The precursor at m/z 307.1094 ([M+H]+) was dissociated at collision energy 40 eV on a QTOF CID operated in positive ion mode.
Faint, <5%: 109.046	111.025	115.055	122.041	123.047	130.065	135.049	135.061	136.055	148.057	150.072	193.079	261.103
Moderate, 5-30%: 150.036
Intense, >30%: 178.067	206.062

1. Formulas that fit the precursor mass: C9H21Cl2FN4O2 (-1.4 ppm), C15H15FN2O4 (+1.8 ppm), C13H17F3N2OS (+2.5 ppm), C10H16ClFN6O2 (+4.6 ppm), C10H21F3N2OS2 (-8.5 ppm); 54 CHNOPSFCl formulas within 10 ppm
2. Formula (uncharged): C15H15FN2O4
3. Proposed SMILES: O=C(NC1(C(=O)O)CC1)c1cc(N2CCCC2=O)ccc1F
